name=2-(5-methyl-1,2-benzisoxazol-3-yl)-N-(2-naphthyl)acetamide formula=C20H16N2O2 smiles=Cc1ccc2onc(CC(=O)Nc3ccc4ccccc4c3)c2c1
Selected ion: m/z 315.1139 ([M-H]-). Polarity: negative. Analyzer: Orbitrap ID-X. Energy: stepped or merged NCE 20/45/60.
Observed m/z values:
strong (>30%): 146.0605 315.1138
medium (5-30%): 116.0500
weak (<5%): 132.0448 142.0656 145.0527
